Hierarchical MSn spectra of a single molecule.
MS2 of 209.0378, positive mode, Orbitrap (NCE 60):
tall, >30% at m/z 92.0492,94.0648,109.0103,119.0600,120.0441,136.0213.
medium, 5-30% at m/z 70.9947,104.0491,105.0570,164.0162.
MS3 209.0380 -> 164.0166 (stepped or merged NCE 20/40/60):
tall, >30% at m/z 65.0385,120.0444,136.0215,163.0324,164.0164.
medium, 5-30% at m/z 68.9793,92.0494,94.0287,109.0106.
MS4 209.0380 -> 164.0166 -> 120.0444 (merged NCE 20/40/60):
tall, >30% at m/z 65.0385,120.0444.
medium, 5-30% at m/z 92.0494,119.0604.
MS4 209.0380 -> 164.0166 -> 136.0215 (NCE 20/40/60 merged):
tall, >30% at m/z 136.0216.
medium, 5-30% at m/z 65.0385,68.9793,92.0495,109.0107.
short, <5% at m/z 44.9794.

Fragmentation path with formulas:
C9H9N2O2S+ -(CH3NO)-> C8H6NOS+ -(CS)-> C7H6NO+
C9H9N2O2S+ -(CH3NO)-> C8H6NOS+ -(CO)-> C7H6NS+
Adduct	[M+H]+
Formula	C9H8N2O2S
Smiles	Cc1ncsc1-c1c[nH]cc1C(=O)O
